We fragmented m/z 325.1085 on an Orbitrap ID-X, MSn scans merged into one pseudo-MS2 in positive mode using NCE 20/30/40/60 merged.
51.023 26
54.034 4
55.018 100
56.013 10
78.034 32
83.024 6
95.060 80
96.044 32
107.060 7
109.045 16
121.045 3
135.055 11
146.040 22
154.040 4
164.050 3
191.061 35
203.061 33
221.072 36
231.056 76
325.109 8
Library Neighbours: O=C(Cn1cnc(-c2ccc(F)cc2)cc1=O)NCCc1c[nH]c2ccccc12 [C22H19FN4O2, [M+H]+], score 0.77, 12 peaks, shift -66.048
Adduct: [M+H]+
Candidate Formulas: C12H13F5N4O (+0.8 ppm), C14H19F3O3S (+1.6 ppm), C12H16N6O3S (+2.4 ppm), C17H13FN4O2 (-3.2 ppm), C8H20F3N4O2PS (+4.8 ppm); 35 CHNOPSFCl formulas within 5 ppm
Formula: C17H13FN4O2
Rdbe: 13
Smiles: O=C(Cn1cnc(-c2ccc(F)cc2)cc1=O)Nc1ccccn1
